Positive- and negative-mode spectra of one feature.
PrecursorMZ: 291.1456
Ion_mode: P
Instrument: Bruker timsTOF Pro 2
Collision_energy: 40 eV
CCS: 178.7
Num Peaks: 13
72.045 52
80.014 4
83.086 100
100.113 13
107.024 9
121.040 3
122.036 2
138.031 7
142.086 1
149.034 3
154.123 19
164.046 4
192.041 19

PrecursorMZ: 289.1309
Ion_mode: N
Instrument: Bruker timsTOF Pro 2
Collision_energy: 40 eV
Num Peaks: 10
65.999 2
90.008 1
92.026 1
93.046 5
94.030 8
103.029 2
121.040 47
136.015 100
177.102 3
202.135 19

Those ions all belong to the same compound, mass 290.1383 from 291.1456 as [M+H]+, 290.1382 from 289.1309 as [M-H]-.
Formula	C14H18N4O3
Fragments	from the [M-H]- precursor, 136.015 C5H2N3O2-; 121.040 C6H5N2O-; 93.046 C5H5N2-
Smiles	N#Cc1cn(CCC(=O)NC2CCCCC2)c(=O)[nH]c1=O
